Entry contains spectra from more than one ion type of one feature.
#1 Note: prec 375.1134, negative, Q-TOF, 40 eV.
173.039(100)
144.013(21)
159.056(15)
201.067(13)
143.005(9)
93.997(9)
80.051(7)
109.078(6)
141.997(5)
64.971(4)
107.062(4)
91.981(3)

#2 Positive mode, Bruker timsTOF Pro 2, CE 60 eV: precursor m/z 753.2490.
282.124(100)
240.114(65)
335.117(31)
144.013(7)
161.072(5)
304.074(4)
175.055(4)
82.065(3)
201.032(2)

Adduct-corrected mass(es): 376.1207 from 375.1134 as [M-H]-; 376.1209 from 753.2490 as [2M+H]+.
Best-fit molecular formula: C17H20N4O4S. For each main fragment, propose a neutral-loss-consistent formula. from the [2M+H]+ precursor, 335.117 C15H19N4O3S+; 282.124 C16H16N3O2+; 240.114 C14H14N3O+; 161.072 C9H9N2O+; 144.013 C5H6NO2S+. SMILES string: CNS(=O)(=O)c1cc(C(=O)Nc2ccc3c(c2)CCN3C(C)=O)n(C)c1.
